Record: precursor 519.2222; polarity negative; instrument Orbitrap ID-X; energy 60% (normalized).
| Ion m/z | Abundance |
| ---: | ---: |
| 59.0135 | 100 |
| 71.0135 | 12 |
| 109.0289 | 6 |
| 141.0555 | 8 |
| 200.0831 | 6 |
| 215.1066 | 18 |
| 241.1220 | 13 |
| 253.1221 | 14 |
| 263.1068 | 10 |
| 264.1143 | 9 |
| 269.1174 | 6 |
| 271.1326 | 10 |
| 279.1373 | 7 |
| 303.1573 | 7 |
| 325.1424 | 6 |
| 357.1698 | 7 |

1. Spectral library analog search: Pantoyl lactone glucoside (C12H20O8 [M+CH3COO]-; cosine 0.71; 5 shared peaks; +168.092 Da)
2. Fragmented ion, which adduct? [M-H]-
3. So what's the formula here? C27H36O10
4. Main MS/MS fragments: 253.1221 C17H17O2-; 241.1220 C16H17O2-; 215.1066 C14H15O2-; 71.0135 C3H3O2-; 59.0135 C2H3O2-
5. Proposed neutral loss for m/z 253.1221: C10H18O8
6. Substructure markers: 59.0135 = acetate or sugar cross-ring ion
7. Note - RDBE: 10
8. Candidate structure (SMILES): COC(=O)C1(C)C(OC(C)=O)CC(OC(C)=O)C2(C)c3c(O)cc(C(C)C)cc3C(O)C(OC(C)=O)C12
